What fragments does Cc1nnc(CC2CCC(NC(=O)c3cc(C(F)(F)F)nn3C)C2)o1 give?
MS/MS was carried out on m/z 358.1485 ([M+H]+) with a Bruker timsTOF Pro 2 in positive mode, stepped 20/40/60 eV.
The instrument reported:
99.0557, 15 C4H7N2O+;
131.0420, 9 C5H5F2N2+;
165.1028, 30 C9H13N2O+;
177.0275, 24 C6H4F3N2O+;
233.1207, 4;
276.1262, 2;
338.1431, 100 C15H18F2N5O2+;
358.1494, 36 C15H19F3N5O2+
Collision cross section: 183.3
